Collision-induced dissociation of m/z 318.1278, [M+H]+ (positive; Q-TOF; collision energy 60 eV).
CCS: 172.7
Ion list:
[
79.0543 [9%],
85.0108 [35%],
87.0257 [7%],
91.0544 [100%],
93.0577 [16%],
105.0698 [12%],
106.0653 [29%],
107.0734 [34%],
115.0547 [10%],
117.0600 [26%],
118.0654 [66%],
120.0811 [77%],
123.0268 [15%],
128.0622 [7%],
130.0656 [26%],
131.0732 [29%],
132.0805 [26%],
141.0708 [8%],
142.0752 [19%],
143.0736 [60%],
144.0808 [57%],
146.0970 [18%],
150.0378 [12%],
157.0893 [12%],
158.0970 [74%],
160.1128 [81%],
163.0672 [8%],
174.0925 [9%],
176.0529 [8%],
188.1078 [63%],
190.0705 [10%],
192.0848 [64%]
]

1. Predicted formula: C16H19N3O2S
2. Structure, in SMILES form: Cc1ccc(N2CCCC(SCc3noc(C)n3)C2=O)cc1
